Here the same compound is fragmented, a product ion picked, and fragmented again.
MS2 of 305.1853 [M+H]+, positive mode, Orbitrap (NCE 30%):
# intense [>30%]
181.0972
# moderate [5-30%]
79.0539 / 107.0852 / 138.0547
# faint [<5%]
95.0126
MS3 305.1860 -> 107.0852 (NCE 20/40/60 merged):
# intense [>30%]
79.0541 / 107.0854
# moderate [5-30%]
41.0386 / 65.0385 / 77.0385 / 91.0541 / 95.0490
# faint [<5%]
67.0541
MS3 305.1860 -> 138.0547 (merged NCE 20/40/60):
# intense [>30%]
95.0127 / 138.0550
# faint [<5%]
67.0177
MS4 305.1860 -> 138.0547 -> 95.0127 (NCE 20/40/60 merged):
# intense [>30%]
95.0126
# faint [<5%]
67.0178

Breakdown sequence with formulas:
C17H25N2O3+ -(C9H14N2O3)-> C8H11+
C17H25N2O3+ -(C10H17NO)-> C7H8NO2+ -(C2H5N)-> C5H3O2+
Q: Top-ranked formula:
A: C17H24N2O3
Q: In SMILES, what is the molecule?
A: O=C(CCC1CCCC1)N1CCN(C(=O)c2ccco2)CC1
